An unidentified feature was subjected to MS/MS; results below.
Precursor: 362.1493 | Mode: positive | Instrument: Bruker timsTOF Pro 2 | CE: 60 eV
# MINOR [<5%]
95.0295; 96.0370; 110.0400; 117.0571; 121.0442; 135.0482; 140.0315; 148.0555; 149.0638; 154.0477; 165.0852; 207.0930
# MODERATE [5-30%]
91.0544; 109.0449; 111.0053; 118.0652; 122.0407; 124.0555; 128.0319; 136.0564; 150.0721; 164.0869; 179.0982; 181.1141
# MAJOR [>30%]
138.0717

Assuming [M+H]+, what neutral mass results? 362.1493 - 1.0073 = 361.1420 Da.
82 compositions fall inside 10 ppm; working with C16H19F4N3O2 (+1.9 ppm; RDBE 7).
Peak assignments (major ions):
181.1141 C10H14FN2+, loss of C6H6F3NO2
138.0717 C8H9FN+, loss of C8H11F3N2O2
136.0564 C5H8F2NO+, loss of C11H12F2N2O
124.0555 C7H7FN+, loss of C9H13F3N2O2
111.0053 C3H2F3O+, loss of C13H18FN3O
Substructure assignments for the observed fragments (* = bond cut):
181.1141 *N1CCN(c2ccc(F)cc2)CC1
111.0053 *C(=O)CC(F)(F)F
These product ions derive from O=C(CC(F)(F)F)NCCC(=O)N1CCN(c2ccc(F)cc2)CC1, molecular formula C16H19F4N3O2.
